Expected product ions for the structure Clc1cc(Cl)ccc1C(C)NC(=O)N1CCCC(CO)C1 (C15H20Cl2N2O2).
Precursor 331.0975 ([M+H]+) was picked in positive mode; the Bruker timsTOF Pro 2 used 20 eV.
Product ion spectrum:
s [> 30 %]: [116.1077, 331.0978]
m [5–30 %]: [98.0973, 142.0870, 159.1137, 172.9931]
CCS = 174.2
